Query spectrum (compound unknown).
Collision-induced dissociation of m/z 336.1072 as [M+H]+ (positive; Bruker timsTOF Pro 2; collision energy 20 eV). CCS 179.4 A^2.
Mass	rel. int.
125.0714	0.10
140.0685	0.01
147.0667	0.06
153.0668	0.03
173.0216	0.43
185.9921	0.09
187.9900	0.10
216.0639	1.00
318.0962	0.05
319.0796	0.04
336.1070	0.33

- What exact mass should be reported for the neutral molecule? 335.0994
- Precursor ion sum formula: C15H13F3N5O+
- Neutral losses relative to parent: H3N (ammonia) to 319.0796, H2O (water) to 318.0962
- State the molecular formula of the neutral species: C15H12F3N5O
- Which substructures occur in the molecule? amide; aniline nitrogen; nitrile; benzene ring; trifluoromethyl
- What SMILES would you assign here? N#Cc1nccnc1NCCNC(=O)c1ccc(C(F)(F)F)cc1
